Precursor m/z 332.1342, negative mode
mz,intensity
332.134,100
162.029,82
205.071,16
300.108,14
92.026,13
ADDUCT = [M-H]-
CANDIDATE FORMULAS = C13H18F3N5O2 (+0.7 ppm), C16H17F2N5O (+4.1 ppm), C9H25FN5O3PS (+4.5 ppm), C13H24ClN5OS (+7.4 ppm), C11H17F6N5 (+8.0 ppm); 45 CHNOPSFCl formulas within 10 ppm
FORMULA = C13H18F3N5O2
FRAGMENTS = 300.108 C12H13F3N5O-, 205.071 C7H8F3N4-, 162.029 C5H3F3N3-
SMILES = COC1CNC(C(=O)NCCNc2nccc(C(F)(F)F)n2)C1
INSTRUMENT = Bruker timsTOF Pro 2
COLLISION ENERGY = 20/40/60 eV combined
CCS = 185.6
